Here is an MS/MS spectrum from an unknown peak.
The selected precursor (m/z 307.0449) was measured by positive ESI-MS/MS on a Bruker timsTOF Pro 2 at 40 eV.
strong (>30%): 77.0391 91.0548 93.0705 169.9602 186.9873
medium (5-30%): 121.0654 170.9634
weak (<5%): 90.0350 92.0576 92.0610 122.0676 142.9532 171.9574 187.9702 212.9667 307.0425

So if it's [M+H-NH3]+, the molecule itself is 307.0449 + 16.0193 = 323.0642 Da.
Elemental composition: C14H18BrN3O, +2.6 ppm, RDBE 7.
Main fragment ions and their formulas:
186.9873 C6H8BrN2+, loss of C8H8O
169.9602 C6H5BrN+, loss of C8H11NO
121.0654 C8H9O+, loss of C6H7BrN2
93.0705 C7H9+, loss of C7H7BrN2O
91.0548 C7H7+, loss of C7H9BrN2O
77.0391 C6H5+, loss of C8H11BrN2O
Interpreted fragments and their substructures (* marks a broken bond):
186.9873 *NCc1ccc(Br)cn1
169.9602 *Cc1ccc(Br)cn1
121.0654 *C(=O)C1CC2CC(*)C2C1
93.0705 *C1CC2CC(*)C2C1
These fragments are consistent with rac-(1R,5R,6S)-6-amino-N-[(5-bromopyridin-2-yl)methyl]bicyclo[3.2.0]heptane-3-carboxamide, C14H18BrN3O (NC1CC2CC(C(=O)NCc3ccc(Br)cn3)CC12).
